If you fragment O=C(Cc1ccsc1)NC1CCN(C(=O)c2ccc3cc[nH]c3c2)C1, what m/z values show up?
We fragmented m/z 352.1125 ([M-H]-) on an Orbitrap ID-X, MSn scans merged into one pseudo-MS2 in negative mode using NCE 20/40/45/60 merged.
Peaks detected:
<masses>41.9982 97.0113 111.0560 114.0347 115.0425 116.0504 143.0373 144.0451 155.0611 211.0870 228.1134 254.0927 352.1107</masses>
<heights>0.283 0.025 0.031 0.224 0.519 0.047 0.047 0.024 0.020 0.769 0.045 1.000 0.513</heights>
